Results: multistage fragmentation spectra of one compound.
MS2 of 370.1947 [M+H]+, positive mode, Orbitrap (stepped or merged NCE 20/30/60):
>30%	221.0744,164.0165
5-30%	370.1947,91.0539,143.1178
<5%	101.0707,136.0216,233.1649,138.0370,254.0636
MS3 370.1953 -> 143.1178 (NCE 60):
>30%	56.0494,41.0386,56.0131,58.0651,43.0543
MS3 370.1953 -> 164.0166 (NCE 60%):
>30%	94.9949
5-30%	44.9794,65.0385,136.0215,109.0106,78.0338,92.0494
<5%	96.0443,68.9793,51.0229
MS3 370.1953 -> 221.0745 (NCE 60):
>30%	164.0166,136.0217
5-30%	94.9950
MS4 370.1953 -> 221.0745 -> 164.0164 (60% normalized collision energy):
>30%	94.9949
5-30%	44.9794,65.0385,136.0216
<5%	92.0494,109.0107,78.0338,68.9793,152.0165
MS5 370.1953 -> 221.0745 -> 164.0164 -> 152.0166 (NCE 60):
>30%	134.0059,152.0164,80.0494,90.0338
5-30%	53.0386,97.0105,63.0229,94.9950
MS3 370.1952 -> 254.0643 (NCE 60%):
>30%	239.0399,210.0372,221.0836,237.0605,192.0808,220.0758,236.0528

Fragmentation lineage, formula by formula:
C21H28N3OS+ -(C14H13NS)-> C7H15N2O+
C21H28N3OS+ -(C13H22N2)-> C8H6NOS+
C21H28N3OS+ -(C10H15N)-> C11H13N2OS+ -(C3H7N)-> C8H6NOS+ -(C)-> C7H6NOS+
formula: C21H27N3OS
smiles: c1c(C(=O)NCCCN(Cc2ccccc2)C(C)C)n(C)c2ccsc12
